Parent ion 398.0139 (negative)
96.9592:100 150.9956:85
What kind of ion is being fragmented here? [M+Cl]-. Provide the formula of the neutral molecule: C16H14ClN3O3S. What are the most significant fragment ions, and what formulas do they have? 150.9956 C8H4ClO-. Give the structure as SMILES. COc1cc(Cl)ccc1C(=O)NCCn1cnc2ccsc2c1=O. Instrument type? Orbitrap ID-X. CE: NCE 60%.
